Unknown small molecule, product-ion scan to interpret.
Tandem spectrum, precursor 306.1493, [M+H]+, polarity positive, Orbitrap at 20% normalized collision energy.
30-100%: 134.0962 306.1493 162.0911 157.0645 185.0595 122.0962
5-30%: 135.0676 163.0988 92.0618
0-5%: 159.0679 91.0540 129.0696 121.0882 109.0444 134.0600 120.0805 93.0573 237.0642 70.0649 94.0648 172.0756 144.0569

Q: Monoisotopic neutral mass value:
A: 305.1416
Q: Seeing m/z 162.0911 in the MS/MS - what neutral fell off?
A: C10H8O
Q: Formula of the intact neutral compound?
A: C20H19NO2
Q: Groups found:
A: amide, benzene ring
Q: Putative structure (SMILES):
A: CCN(C(=O)COc1ccc2ccccc2c1)c1ccccc1
